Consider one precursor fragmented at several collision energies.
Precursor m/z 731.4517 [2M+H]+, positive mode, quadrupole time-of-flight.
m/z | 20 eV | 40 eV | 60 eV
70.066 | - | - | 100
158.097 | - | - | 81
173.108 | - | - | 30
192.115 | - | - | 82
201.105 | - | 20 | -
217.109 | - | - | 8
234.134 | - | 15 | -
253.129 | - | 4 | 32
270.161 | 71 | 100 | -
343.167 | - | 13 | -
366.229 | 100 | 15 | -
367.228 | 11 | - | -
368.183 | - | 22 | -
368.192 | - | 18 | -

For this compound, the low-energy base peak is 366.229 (C21H28N5O+) and the high-energy base peak is 70.066 (C4H8N+).
Peak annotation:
366.229 C21H28N5O+; 270.161 C16H20N3O+; 173.108 C11H13N2+; 158.097 C11H12N+; 70.066 C4H8N+
Composition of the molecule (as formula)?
C21H27N5O
Structural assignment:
Cc1n[nH]c(C)c1C1CCCN1C(=O)NCCc1c[nH]c2cccc(C)c12
